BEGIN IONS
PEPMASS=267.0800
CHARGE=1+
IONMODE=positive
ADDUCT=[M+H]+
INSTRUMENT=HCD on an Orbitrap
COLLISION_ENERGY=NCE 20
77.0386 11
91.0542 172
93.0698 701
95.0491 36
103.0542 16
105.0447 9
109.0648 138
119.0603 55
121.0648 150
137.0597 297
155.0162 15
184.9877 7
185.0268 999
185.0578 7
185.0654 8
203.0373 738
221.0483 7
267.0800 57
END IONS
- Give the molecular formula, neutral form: C12H14N2O3S
- Tentative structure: COc1ccc(C)cc1S(=O)(=O)n1ccc(C)n1
- Which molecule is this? 1-[(2-methoxy-5-methylphenyl)sulfonyl]-3-methyl-1H-pyrazole
